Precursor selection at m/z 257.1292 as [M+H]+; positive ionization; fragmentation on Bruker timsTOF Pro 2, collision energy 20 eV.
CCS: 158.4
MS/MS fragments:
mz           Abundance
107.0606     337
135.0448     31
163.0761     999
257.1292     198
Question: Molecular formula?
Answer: C15H16N2O2
Question: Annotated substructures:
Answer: benzene ring; pyridine
Question: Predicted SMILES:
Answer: c1ccc(NCc2ccc3c(c2)OCCCO3)nc1
Question: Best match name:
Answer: N-[(3,4-dihydro-2H-1,5-benzodioxepin-7-yl)methyl]pyridin-2-amine
